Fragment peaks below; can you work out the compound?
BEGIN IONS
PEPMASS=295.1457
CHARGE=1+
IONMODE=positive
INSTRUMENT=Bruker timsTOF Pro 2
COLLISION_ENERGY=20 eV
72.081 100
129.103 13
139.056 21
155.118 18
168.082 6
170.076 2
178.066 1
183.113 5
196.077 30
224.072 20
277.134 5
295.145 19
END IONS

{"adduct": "[M+H]+", "neutral_losses": "C4H9N (pyrrolidine) to 224.072", "formula": "C15H19FN2O3", "smiles": "CC(Oc1cccc(F)c1)C(=O)NCC(=O)N1CCCC1"}
